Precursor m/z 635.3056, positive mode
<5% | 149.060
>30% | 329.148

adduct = [2M+Na]+
formula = C16H22N2O4
smiles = c1(C(=O)N2CCC(C3OCCC3C(N)=O)CC2)ccoc1C
instrument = Bruker timsTOF Pro 2
collision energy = 60 eV
ccs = 240.7
